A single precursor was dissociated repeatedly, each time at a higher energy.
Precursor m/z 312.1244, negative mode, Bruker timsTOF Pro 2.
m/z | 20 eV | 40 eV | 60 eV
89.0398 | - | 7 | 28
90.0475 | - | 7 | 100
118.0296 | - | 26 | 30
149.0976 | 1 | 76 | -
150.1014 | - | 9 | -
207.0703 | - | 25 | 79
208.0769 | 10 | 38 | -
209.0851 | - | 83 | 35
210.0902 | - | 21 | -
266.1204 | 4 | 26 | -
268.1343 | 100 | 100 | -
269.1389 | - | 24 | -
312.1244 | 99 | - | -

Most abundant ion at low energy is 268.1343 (C17H18NO2-); at high energy it is 90.0475 (C7H6-).
{"adduct": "[M-H]-", "fragments": "268.1343 C17H18NO2-, 266.1204 C17H16NO2-, 209.0851 C14H11NO-, 208.0769 C14H10NO-, 207.0703 C14H9NO-, 149.0976 C10H13O-, 118.0296 C7H4NO-, 90.0475 C7H6-", "formula": "C18H19NO4", "smiles": "CC(C)OCc1ccc(C(=O)Nc2ccccc2C(=O)O)cc1"}
